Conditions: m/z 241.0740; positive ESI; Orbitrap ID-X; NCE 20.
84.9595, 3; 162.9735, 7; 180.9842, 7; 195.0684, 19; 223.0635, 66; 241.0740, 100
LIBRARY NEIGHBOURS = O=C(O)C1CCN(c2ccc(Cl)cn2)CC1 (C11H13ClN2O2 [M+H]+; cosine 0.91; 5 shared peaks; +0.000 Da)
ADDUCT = [M+H]+
FORMULA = C11H13ClN2O2
FRAGMENTS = 223.0635 C11H12ClN2O+; 195.0684 C10H12ClN2+
SMILES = O=C(O)C1CCCN(c2ncccc2Cl)C1
